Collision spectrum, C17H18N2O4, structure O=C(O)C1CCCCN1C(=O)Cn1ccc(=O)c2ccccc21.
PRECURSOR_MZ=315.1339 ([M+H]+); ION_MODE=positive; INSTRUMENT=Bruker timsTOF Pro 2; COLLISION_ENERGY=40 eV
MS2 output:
dominant (over 30%): 84.0808 [C5H10N+] 112.0760 [C6H10NO+] 146.0607 [C9H8NO+] 158.0605 [C10H8NO+] 204.0662
intermediate (5 to 30%): 82.0651 [C5H8N+] 114.0917 [C6H12NO+] 126.0920 [C7H12NO+] 128.0711 [C6H10NO2+] 142.0870 [C7H12NO2+] 159.0677 [C10H9NO+] 186.0555 [C11H8NO2+] 287.1404 [C16H19N2O3+] 315.1344 [C17H19N2O4+]
minor (up to 5%): 130.0660 [C9H8N+] 170.0819 [C8H12NO3+]
CCS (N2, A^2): 170.9
